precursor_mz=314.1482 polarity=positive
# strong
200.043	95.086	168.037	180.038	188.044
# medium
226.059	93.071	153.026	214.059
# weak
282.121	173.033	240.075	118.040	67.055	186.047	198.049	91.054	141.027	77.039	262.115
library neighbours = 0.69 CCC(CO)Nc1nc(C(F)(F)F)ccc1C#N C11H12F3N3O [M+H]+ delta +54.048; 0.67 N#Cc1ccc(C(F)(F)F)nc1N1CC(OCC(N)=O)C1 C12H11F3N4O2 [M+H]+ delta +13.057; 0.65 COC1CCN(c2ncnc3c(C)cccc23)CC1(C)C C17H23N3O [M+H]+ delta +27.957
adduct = [M+H]+
candidate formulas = C15H18F3N3O (+2.3 ppm), C14H29Cl2NS (+3.7 ppm), C12H25ClFN3OS (+5.9 ppm); 34 CHNOPSFCl formulas within 10 ppm
formula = C15H18F3N3O
fragments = 282.121 C14H15F3N3+; 226.059 C10H7F3N3+; 214.059 C9H7F3N3+; 200.043 C8H5F3N3+; 188.044 C7H5F3N3+; 173.033 C7H4F3N2+; 168.037 C7H4F2N3+; 95.086 C7H11+
smiles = COC1CCCCCC1Nc1nc(C(F)(F)F)ccc1C#N
instrument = Bruker timsTOF Pro 2
collision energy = 40 eV
ccs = 163.1
